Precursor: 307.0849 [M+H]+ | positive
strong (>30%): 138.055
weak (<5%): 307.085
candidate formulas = C15H15ClN2O3 (+1.6 ppm), C9H19FO8S (-2.8 ppm), C9H15F4N2O3P (+6.5 ppm), C8H20ClFN4OS2 (+8.2 ppm); 67 CHNOPSFCl formulas within 10 ppm
formula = C15H15ClN2O3
smiles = CC(C)c1ocnc1C(=O)N1CCOc2c(Cl)cccc21
instrument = Bruker timsTOF Pro 2
collision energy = 20 eV
ccs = 163.2
